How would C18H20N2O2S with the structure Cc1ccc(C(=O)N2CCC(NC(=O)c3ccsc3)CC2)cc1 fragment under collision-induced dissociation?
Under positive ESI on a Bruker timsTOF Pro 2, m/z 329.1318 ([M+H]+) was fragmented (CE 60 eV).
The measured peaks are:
major [above 30% of base peak]:
91.055 [C7H7+] 119.050 [C8H7O+]
moderate [5-30%]:
110.990 [C5H3OS+]
minor [below 5%]:
65.039 [C5H5+]
Collision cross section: 182.3
